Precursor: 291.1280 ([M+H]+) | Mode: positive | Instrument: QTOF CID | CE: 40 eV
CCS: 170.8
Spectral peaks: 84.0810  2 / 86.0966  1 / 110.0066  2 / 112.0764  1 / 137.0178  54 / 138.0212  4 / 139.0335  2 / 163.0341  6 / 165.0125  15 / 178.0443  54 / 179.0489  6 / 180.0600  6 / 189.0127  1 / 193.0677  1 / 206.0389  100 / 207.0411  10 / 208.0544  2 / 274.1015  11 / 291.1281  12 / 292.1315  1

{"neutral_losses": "H3N (ammonia) to 274.1015", "formula": "C14H18N4OS", "smiles": "Cc1nc(N)c2c(C)c(C(=O)N3CCCC3C)sc2n1"}
